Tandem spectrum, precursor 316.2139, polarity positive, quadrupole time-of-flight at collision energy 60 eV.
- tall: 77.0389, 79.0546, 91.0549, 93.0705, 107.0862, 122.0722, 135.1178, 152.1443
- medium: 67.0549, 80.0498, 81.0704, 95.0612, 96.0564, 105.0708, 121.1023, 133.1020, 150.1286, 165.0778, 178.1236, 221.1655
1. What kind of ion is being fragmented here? [M+H]+
2. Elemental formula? C17H25N5O
3. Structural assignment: O=C(NCCNc1ncccn1)N1CC2CC3CC(C2)CC1C3
